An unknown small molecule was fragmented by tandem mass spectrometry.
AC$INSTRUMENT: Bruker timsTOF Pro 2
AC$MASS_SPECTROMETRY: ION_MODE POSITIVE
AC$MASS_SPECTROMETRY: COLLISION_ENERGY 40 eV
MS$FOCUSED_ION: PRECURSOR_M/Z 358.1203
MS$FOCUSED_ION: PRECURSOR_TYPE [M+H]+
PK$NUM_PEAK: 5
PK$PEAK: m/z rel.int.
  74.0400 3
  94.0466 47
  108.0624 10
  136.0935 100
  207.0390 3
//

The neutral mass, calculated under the [M+H]+ assumption, is 358.1203 - 1.0073 = 357.1130 Da.
formula_candidates=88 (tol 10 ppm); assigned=C16H18F3N3OS; error=+2.1 ppm; rdbe=8
Consistent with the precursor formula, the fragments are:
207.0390 C10H8FN2S+, loss of C6H11F2NO
136.0935 C6H12F2N+, loss of C10H7FN2OS
108.0624 C4H8F2N+, loss of C12H11FN2OS
94.0466 C3H6F2N+, loss of C13H13FN2OS
74.0400 C3H5FN+, loss of C13H14F2N2OS
Pieces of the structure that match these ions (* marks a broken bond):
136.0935 *CN(CCC)CC(F)F
Confirmed: CCCN(CC(=O)Nc1nc(-c2ccc(F)cc2)cs1)CC(F)F (C16H18F3N3OS).
